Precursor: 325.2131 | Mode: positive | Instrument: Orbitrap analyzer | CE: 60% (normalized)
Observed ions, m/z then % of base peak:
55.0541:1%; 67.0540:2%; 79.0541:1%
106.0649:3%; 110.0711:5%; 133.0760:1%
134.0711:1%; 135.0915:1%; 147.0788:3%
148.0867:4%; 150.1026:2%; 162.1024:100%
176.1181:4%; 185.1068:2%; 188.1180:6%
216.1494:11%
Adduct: [M+H]+
Formula: C18H24N6
Smiles: Cc1cc(NC2CCN(c3ncnc4c3CCCC4)CC2)ncn1
